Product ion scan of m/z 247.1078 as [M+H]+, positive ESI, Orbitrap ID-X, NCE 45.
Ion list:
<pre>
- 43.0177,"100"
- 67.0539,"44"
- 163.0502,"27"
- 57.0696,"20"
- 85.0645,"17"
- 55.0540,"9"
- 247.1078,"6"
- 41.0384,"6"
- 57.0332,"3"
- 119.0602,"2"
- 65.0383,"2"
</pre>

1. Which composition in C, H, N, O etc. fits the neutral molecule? C13H14N2O3
2. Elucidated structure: O=C(O)c1ccc2c(c1)ncn2CC1CCCO1
